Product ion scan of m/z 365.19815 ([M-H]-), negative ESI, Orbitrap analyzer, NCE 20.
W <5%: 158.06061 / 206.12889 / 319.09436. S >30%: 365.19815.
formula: C21H26N4O2
smiles: C1CCC(c2nn(C)cc2C(=O)NCCC2C(=O)Nc3ccccc32)CC1
